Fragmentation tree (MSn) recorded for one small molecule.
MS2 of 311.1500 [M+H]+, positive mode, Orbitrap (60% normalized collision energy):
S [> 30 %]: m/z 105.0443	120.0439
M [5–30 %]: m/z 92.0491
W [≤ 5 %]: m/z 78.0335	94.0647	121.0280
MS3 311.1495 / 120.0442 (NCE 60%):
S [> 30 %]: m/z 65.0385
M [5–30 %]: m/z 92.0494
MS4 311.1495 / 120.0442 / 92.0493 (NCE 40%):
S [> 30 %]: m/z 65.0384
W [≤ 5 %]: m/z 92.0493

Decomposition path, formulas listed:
C17H19N4O2+, minus C10H13N3O gives C7H6NO+, minus CO gives C6H6N+
formula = C17H18N4O2
smiles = CCCC(=O)Nc1ccc(C(=O)NN=Cc2cccnc2)cc1
